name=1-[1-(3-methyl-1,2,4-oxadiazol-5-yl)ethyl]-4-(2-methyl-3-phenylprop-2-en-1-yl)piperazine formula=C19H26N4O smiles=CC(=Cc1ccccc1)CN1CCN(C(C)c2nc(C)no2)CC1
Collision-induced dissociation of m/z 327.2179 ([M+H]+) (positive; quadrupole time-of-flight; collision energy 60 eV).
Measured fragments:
minor [≤ 5 %]: 103.054 [C8H7+],128.062 [C10H8+] | moderate [5–30 %]: 115.055 [C9H7+],116.062 [C9H8+],129.070 [C10H9+],131.086 [C10H11+] | major [> 30 %]: 91.055 [C7H7+]
CCS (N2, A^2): 187.6
